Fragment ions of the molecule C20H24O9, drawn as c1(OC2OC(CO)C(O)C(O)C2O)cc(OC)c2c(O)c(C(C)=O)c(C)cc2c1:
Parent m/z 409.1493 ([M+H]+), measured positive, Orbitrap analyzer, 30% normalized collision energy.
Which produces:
strong (>30%): 229.086 247.097
medium (5-30%): 205.086
